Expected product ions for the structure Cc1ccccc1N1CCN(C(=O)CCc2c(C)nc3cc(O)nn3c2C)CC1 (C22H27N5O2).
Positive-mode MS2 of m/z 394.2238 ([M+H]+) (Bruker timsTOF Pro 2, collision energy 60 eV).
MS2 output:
91.055 [3] <C7H7+>
94.066 [8] <C6H8N+>
106.066 [3] <C7H8N+>
118.066 [6] <C8H8N+>
119.073 [10] <C8H9N+>
120.081 [5] <C8H10N+>
121.076 [16] <C7H9N2+>
132.081 [3] <C9H10N+>
134.097 [24] <C9H12N+>
146.097 [2] <C10H12N+>
148.087 [29] <C8H10N3+>
176.082 [100] <C9H10N3O+>
177.139 [4] <C11H17N2+>
190.098 [3] <C10H12N3O+>
218.093 [6] <C11H12N3O2+>
